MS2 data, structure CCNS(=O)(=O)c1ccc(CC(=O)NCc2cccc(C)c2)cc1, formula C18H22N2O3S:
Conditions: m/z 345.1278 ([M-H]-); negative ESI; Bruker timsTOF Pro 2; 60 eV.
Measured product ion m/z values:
63.962:86 O2S-
64.970:51 HO2S-
90.047:68 C7H6-
91.055:35 C7H7-
106.043:9
108.012:27 C2H6NO2S-
118.068:15
154.009:100 C7H6O2S-
Collision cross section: 184.7
